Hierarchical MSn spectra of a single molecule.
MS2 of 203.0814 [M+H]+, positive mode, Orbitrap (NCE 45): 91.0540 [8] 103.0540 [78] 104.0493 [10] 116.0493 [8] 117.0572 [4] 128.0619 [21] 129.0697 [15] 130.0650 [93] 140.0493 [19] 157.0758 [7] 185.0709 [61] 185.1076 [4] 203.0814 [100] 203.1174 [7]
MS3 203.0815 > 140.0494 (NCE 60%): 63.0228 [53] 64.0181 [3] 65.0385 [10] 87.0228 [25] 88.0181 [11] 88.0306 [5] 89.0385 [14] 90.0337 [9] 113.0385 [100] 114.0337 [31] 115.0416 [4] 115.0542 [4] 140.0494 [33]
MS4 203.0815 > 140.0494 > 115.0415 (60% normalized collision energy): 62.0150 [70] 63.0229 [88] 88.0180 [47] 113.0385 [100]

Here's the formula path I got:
C11H11N2O2+ -(CH5NO2)-> C10H6N+ -(C2H)-> C8H5N+
formula: C11H10N2O2
smiles: Cc1c(-c2ccccc2)n[nH]c1C(=O)O
